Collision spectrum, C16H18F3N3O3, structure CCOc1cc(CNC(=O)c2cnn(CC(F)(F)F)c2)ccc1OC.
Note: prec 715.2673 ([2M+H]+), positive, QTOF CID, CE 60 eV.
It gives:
177.027 8 C6H4F3N2O+
165.091 100 C10H13O2+
137.060 8 C8H9O2+
Ion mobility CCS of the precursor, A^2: 251.3
